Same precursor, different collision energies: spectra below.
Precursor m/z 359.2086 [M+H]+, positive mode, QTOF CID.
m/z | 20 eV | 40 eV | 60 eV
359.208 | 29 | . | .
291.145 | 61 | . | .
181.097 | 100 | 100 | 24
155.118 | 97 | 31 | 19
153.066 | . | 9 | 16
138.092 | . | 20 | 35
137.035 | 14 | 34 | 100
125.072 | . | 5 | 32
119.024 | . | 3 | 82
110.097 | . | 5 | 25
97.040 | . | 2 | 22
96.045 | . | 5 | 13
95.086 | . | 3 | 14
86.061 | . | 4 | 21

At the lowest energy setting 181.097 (C9H13N2O2+) is the base peak; at the highest, 137.035 (C6H5N2O2+) is.
Question: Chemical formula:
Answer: C19H26N4O3
Question: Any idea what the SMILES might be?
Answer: O=C(Nc1ccc(OC2CCCC2)nc1)N1CCC(N2CCCC2=O)C1
